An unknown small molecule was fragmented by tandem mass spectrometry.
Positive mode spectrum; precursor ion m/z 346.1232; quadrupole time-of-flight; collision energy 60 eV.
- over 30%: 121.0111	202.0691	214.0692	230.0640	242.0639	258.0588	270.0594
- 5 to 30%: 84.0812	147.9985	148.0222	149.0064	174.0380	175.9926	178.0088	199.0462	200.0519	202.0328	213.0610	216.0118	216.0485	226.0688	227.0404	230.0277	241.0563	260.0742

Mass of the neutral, [M+H]+ basis: 346.1232 - 1.0073 = 345.1159 Da
Of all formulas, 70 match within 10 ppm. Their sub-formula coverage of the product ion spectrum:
C11H18F3N3O6 +3.3 ppm, 72%
C17H19N3O3S +3.5 ppm, 93%
C10H19F3N5O3P -5.3 ppm, 54%
C9H23N5O5S2 +5.4 ppm, 80%
Taking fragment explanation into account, C17H19N3O3S ranks highest (+3.5 ppm; RDBE 10).
What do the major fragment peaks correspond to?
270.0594 C15H12NO2S+, loss of C2H8N2O
258.0588 C14H12NO2S+, loss of C3H8N2O
242.0639 C14H12NOS+, loss of C3H8N2O2
230.0640 C13H12NOS+, loss of C4H8N2O2
214.0692 C13H12NS+, loss of C4H8N2O3
Candidate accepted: CC(=O)N1CCCC(c2nc(-c3ccc(O)c(C(N)=O)c3)cs2)C1, C17H19N3O3S.
